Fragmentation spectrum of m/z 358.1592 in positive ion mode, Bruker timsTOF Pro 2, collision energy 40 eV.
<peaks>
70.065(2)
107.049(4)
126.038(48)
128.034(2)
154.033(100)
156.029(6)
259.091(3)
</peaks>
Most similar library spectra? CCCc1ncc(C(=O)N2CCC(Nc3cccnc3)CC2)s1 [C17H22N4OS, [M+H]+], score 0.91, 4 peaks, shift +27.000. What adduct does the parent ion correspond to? [M+H]+. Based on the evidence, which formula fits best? C19H23N3O2S. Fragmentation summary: 259.091 C14H15N2OS+, 154.033 C7H8NOS+, 126.038 C6H8NS+. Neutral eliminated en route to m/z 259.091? C5H9NO. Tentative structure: CCCc1ncc(C(=O)Nc2ccc(CN(C(C)=O)C3CC3)cc2)s1.
